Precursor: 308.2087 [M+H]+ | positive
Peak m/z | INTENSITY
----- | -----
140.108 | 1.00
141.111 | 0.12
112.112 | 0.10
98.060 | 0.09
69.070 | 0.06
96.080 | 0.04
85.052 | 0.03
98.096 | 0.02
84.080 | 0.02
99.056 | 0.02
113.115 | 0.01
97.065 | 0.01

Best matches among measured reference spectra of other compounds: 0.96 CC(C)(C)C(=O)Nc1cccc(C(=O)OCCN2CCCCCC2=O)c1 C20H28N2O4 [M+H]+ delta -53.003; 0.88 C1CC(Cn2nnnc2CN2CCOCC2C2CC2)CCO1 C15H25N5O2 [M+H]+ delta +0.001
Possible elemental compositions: C12H26FN5O3 (-1.8 ppm), C15H25N5O2 (+1.9 ppm), C14H30ClN3O2 (-4.0 ppm), C10H23F2N9 (-9.8 ppm), C13H24F3N5 (+9.9 ppm); 10 CHNOPSFCl formulas within 10 ppm
State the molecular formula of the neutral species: C15H25N5O2
Which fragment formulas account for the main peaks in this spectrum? 140.108 C8H14NO+; 112.112 C7H14N+; 98.060 C5H8NO+; 96.080 C6H10N+; 69.070 C5H9+
Molecular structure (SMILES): CC(Cn1ccnc1)NC(=O)NCCN1CCCCCC1=O
Instrument: Bruker timsTOF Pro 2
Collision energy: 60 eV
CCS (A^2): 169.8
